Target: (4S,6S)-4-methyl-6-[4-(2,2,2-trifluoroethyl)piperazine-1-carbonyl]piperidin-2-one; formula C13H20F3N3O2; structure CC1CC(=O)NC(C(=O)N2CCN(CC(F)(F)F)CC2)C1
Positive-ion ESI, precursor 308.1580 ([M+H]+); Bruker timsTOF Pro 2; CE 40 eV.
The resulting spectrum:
169.0955 100
167.0795 4
126.0529 15
112.0763 69
106.0465 3
69.0337 15
CCS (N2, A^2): 173.6
